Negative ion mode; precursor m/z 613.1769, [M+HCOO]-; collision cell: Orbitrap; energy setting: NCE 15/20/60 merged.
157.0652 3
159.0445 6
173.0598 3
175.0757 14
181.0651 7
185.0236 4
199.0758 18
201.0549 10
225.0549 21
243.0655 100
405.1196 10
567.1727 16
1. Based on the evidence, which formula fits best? C26H32O14
2. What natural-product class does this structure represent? Shikimates and Phenylpropanoids / Stilbenoids / Monomeric stilbenes
3. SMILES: C(O)C1OC(Oc2ccc(C=Cc3cc(O)cc(OC4OC(CO)C(O)C(O)C4O)c3)c(O)c2)C(O)C(O)C1O
4. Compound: Mulberroside A
